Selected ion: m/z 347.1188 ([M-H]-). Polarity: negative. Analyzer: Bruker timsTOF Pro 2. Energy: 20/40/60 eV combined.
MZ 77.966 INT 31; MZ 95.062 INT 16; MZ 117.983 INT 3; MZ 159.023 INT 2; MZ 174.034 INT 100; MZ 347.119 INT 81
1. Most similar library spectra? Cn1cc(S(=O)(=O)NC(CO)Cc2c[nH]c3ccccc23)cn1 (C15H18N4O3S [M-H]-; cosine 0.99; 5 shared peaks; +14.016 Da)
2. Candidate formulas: C8H22ClFN8O2S (+0.5 ppm), C16H20N4O3S (+1.3 ppm), C10H26Cl2N6OS (-1.5 ppm), C8H25ClN8OS2 (-5.9 ppm); 86 CHNOPSFCl formulas within 10 ppm
3. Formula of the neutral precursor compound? C16H20N4O3S
4. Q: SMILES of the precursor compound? CCn1cc(S(=O)(=O)NC(CO)Cc2c[nH]c3ccccc23)cn1
